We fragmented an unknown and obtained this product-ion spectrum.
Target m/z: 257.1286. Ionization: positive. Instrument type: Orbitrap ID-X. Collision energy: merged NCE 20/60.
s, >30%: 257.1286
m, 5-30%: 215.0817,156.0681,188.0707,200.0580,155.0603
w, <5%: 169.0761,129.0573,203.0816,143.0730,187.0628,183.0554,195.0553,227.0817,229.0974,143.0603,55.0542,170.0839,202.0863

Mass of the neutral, [M+H]+ basis: 257.1286 - 1.0073 = 256.1213 Da
10 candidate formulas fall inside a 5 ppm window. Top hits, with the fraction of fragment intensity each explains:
C6H18FN6O2P +0.1 ppm, 64%
C7H18ClFN6O -0.6 ppm, 59%
C15H16N2O2 +0.6 ppm, 98%
C10H17ClN6 +3.9 ppm, 4%
Preferred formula C15H16N2O2 -- +0.6 ppm, RDBE 9, strongest fragment support.
Top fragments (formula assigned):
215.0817 C12H11N2O2+, loss of C3H6
200.0580 C11H8N2O2+, loss of C4H9
188.0707 C11H10NO2+, loss of C4H7N
169.0761 C11H9N2+, loss of C4H8O2
156.0681 C10H8N2+, loss of C5H9O2
155.0603 C10H7N2+, loss of C5H10O2
129.0573 C9H7N+, loss of C6H10NO2
The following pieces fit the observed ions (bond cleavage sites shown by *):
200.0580 *N(*)c1ccnc2ccc(C(=O)OC)cc12
188.0707 *c1ccnc2ccc(C(=O)OC)cc12
129.0573 *c1ccc2nccc(*)c2c1
Record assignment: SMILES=COC(=O)c1ccc2nccc(N3CCCC3)c2c1; formula=C15H16N2O2
